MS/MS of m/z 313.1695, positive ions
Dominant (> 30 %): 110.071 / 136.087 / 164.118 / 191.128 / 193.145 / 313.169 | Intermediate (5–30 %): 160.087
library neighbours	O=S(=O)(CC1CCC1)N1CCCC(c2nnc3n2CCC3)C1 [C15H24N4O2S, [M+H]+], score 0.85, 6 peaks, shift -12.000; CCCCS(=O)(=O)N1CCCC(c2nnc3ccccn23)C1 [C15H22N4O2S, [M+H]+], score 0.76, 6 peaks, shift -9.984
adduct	[M+H]+
formula	C14H24N4O2S
smiles	CC(C)CS(=O)(=O)N1CCCC(c2nnc3n2CCC3)C1
instrument	Orbitrap ID-X
collision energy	NCE 45
